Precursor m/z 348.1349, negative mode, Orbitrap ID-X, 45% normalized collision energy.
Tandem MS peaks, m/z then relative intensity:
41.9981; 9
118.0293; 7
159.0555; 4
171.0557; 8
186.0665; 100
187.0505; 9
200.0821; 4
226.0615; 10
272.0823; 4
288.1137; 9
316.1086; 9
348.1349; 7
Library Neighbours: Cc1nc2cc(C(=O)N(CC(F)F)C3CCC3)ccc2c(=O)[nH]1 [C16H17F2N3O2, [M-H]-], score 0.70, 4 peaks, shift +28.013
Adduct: [M-H]-
Neutral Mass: 349.1426
Candidate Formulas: C20H19N3O3 (-1.3 ppm), C14H20N7O2P (+1.6 ppm), C15H19F4N3O2 (+2.4 ppm); 31 CHNOPSFCl formulas within 5 ppm
Formula: C20H19N3O3
Rdbe: 13
Smiles: COc1ccccc1CCC(=O)Nc1cnc(-c2cccc(O)c2)nc1
